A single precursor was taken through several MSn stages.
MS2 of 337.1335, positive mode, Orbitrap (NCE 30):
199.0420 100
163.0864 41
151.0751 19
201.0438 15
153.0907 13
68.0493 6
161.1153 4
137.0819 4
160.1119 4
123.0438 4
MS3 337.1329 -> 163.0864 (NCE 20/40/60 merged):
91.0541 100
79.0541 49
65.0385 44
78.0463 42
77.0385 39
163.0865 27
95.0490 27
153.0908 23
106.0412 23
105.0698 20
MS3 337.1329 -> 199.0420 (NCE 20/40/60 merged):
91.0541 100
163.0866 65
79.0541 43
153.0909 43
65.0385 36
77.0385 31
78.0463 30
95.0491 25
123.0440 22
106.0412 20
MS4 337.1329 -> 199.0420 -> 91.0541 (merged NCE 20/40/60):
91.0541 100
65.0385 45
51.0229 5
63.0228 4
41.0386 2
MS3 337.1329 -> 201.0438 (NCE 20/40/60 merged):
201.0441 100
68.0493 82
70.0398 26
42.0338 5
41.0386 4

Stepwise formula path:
C15H21N4O3S+ -(C6H10N4)-> C9H11O3S+ -(C2H4O3S)-> C7H7+
C15H21N4O3S+ -(C9H12O)-> C6H9N4O2S+
{"adduct": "[M+H]+", "formula": "C15H20N4O3S", "smiles": "CCOc1ccc(S(=O)(=O)N2CCC(n3nccn3)C2)cc1C"}
